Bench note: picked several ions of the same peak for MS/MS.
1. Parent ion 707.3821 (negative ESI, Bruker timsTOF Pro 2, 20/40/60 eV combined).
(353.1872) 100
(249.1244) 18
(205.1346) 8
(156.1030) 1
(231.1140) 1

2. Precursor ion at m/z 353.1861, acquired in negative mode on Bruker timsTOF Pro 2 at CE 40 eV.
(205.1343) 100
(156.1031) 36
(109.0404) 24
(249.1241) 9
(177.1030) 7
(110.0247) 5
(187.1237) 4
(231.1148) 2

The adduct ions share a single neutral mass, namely 354.1947 from 707.3821 as [2M-H]-, 354.1934 from 353.1861 as [M-H]-.
{"formula": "C21H26N2O3", "fragments": "from the [2M-H]- precursor, 353.1872 C21H25N2O3-, 249.1244 C13H17N2O3-, 205.1346 C12H17N2O-", "smiles": "O=C(O)CCC1CCCN(C(=O)c2cccn2CCc2ccccc2)C1"}
